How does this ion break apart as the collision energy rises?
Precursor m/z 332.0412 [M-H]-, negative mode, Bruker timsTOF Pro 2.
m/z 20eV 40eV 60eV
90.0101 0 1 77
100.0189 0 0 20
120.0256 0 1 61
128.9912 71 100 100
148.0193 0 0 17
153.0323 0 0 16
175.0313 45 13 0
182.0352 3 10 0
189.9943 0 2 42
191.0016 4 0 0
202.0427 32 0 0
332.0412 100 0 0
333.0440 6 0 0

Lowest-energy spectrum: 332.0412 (C16H9ClF2N3O-) on top. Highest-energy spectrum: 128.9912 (C6H3ClF-) on top.
Fragments	182.0352 C10H4N3O-, 128.9912 C6H3ClF-, 120.0256 C7H3FN-, 90.0101 C4N3-
Formula	C16H10ClF2N3O
Smiles	Clc1ccc(F)c(C(=O)Nc2cnn(-c3ccccc3F)c2)c1
